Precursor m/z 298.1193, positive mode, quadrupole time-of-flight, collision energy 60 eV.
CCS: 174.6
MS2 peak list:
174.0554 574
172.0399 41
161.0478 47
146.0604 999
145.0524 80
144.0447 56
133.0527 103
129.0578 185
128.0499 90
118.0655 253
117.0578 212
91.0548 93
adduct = [M+H]+
formula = C16H15N3O3
smiles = COc1cc2ccncc2cc1OCc1noc(C2CC2)n1
